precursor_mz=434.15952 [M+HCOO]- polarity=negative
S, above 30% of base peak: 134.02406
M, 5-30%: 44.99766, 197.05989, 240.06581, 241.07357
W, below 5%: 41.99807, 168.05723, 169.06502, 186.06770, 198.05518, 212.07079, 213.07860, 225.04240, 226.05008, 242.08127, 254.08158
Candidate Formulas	C25H24FNS (-0.1 ppm), C15H29ClFNO7 (-0.9 ppm), C11H26Cl2FN9O (-2.1 ppm), C24H23NO4 (-3.6 ppm), C17H23ClF3N5 (+4.9 ppm); 49 CHNOPSFCl formulas within 5 ppm
Formula	C24H23NO4
Fragments	240.06581 C14H10NO3-, 197.05989 C13H9O2-, 134.02406 C7H4NO2-
Groups	amide, ketone, methoxy, benzene ring
Smiles	CCC(Oc1cccc(NC(=O)c2cccc(OC)c2)c1)C(=O)c1ccccc1
Instrument	Orbitrap ID-X
Collision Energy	NCE 60
